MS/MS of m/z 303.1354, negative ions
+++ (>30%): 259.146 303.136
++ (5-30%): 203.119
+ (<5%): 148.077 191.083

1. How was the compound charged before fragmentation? [M-H]-
2. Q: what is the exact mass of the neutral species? 304.1423
3. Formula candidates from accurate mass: C16H20N2O4 (+1.2 ppm), C11H23F3N2O2S (-1.8 ppm), C17H21FN2S (+5.7 ppm), C16H20F4O (-7.7 ppm); 29 CHNOPSFCl formulas within 10 ppm
4. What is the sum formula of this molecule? C16H20N2O4
5. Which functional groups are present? carboxylic acid; amide; benzene ring; pyrrolidine
6. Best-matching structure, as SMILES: CCC(=O)Nc1cccc(C(=O)N2CC(C)C(C(=O)O)C2)c1
7. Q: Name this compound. rac-(3R,4R)-4-methyl-1-(3-propanamidobenzoyl)pyrrolidine-3-carboxylic acid
8. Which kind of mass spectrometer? Bruker timsTOF Pro 2
9. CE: 20 eV
10. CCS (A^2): 171.5
